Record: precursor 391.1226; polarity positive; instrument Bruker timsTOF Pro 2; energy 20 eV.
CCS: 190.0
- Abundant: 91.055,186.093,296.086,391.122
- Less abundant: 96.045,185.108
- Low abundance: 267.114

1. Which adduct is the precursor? [M+H]+
2. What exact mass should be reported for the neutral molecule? 390.1150
3. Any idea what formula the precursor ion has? C21H19N4O2S+
4. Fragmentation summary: 296.086 C16H14N3OS+; 185.108 C12H13N2+; 91.055 C7H7+
5. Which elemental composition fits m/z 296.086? C16H14N3OS+
6. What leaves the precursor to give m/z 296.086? C5H5NO
7. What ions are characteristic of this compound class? 91.055 = benzyl/tropylium
8. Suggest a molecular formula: C21H18N4O2S
9. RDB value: 15
10. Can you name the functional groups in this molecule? amide; benzene ring; pyridine; thiophene
11. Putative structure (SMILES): O=C(CCc1nc(-c2ccsc2)no1)N(Cc1ccccc1)c1ccncc1
